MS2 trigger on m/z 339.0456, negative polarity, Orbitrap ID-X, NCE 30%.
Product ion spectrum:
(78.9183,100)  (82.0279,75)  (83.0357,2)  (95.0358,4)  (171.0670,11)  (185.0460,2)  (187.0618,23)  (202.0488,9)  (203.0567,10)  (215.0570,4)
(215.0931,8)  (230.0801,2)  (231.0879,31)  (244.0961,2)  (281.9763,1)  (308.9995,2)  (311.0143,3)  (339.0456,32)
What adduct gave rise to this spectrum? [M-H]-. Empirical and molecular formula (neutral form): C13H17BrN4O2. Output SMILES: CCOc1cc(CNc2ncn[nH]2)cc(Br)c1OCC.
